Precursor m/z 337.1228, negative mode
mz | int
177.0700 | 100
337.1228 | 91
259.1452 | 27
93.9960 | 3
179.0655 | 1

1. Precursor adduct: [M-H]-
2. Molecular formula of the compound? C16H22N2O4S
3. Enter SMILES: CS(=O)(=O)NC1CCCN(C(=O)C2COc3ccccc3C2)C1
4. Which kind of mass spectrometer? Bruker timsTOF Pro 2
5. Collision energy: 20 eV
6. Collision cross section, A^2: 178.4
